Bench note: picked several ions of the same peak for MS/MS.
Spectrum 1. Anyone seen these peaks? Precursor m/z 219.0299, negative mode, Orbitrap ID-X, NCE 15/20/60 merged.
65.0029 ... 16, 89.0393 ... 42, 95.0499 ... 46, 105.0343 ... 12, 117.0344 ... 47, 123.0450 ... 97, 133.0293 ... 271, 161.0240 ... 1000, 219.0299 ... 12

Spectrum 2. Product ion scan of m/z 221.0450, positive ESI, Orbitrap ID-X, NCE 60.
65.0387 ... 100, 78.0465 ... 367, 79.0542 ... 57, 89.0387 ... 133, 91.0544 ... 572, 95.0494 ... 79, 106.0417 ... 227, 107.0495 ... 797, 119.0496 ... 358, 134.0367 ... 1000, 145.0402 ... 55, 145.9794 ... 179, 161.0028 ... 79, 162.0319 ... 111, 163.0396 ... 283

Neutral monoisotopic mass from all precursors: 220.0372 from 219.0299 as [M-H]-; 220.0377 from 221.0450 as [M+H]+.
1. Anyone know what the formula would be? C11H8O5
2. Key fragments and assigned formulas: from the [M-H]- precursor, 161.0240 C9H5O3-; 133.0293 C8H5O2-; 117.0344 C8H5O-
3. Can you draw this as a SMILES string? c12ccc(OCC(=O)O)cc1oc(=O)cc2
